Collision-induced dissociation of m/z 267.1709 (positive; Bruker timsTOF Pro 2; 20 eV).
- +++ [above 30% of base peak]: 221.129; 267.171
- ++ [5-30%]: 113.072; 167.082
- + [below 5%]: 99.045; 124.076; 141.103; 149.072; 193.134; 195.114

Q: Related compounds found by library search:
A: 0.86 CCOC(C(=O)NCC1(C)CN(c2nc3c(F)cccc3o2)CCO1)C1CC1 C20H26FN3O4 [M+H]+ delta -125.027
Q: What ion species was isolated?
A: [M+H]+
Q: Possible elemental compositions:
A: C14H22N2O3 (+2.2 ppm), C12H27O4P (-4.0 ppm), C9H23ClN6O (+5.4 ppm), C14H22F4 (-8.0 ppm); 12 CHNOPSFCl formulas within 10 ppm
Q: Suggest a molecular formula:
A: C14H22N2O3
Q: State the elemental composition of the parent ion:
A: C14H23N2O3+
Q: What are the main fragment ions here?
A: 221.129 C12H17N2O2+, 167.082 C8H11N2O2+, 141.103 C7H13N2O+, 113.072 C5H9N2O+
Q: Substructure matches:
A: amide, lactam, pyrrolidine
Q: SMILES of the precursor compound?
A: CCOC1CC(C(=O)N2CCC3(CNC(=O)C3)C2)C1
